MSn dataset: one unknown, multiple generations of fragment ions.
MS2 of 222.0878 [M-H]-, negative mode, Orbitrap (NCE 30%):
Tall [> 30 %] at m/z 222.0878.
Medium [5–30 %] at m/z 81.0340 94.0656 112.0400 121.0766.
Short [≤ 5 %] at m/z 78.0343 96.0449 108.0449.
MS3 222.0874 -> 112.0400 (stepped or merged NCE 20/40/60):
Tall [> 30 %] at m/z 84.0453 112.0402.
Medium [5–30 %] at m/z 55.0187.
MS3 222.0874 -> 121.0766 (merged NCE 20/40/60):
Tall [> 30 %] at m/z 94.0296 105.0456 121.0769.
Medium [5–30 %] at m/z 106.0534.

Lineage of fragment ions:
C10H12N3O3- -(C5H6N2O)-> C5H6NO2-
C10H12N3O3- -(C3H3NO3)-> C7H9N2-
Q: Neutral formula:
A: C10H13N3O3
Q: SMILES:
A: CN1C(=O)CC(C(=O)O)C1c1cnn(C)c1
